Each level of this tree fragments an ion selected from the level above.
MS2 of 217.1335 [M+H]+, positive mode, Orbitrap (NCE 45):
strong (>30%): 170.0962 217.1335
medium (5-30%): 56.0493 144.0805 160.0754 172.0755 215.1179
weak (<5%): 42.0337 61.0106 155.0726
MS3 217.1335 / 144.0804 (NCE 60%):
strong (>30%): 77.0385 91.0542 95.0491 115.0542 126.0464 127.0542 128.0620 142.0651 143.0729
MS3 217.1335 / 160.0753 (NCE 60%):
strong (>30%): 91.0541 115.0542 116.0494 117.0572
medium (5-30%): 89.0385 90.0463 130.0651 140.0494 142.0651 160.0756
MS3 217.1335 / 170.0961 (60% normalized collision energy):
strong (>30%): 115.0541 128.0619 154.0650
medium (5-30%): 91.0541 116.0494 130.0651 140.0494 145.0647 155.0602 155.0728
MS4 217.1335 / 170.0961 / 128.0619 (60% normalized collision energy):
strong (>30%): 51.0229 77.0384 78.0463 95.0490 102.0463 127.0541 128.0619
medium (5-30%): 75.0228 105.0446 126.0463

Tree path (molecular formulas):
C13H17N2O+, minus C3H7NO gives C10H10N+
C13H17N2O+, minus C3H7N gives C10H10NO+
C13H17N2O+, minus CH5NO gives C12H12N+, minus C2H4N gives C10H8+
Question: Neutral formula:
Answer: C13H16N2O
Question: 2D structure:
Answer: Cc1ccc2c(c1)NC(=O)C21CCNCC1
Question: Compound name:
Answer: 6-Methylspiro[indoline-3,4'-piperidin]-2-one
